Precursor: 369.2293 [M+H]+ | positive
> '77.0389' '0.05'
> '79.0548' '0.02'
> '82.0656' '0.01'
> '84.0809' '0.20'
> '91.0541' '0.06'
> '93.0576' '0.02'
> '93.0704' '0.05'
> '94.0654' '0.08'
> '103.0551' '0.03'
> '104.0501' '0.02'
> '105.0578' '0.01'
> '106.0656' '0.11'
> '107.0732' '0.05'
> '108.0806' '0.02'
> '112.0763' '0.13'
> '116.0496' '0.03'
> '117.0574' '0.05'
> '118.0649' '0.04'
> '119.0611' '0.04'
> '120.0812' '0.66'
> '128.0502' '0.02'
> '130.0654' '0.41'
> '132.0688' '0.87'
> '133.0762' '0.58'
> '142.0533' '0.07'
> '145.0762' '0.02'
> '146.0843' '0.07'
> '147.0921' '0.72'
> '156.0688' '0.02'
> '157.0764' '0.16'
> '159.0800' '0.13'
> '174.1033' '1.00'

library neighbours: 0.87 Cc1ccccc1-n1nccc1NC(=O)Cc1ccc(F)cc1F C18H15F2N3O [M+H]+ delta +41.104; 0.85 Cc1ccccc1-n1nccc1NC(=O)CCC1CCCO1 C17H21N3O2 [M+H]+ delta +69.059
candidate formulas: C21H28N4O2 (+2.2 ppm), C13H32N6O4S (+3.9 ppm), C17H34ClFN2O3 (-5.9 ppm); 41 CHNOPSFCl formulas within 10 ppm
formula: C21H28N4O2
precursor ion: C21H29N4O2+
fragments: 174.1033 C10H12N3+, 147.0921 C9H11N2+, 120.0812 C8H10N+
diagnostic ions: 84.0809 = tetrahydropyridinium (piperidine type)
groups: amide; benzene ring; piperidine; pyrazole
name: 1-(2,2-dimethylpropanoyl)-N-[1-(2-methylphenyl)-1H-pyrazol-5-yl]piperidine-4-carboxamide
smiles: Cc1ccccc1-n1nccc1NC(=O)C1CCN(C(=O)C(C)(C)C)CC1
instrument: Bruker timsTOF Pro 2
collision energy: 60 eV
ccs: 185.6
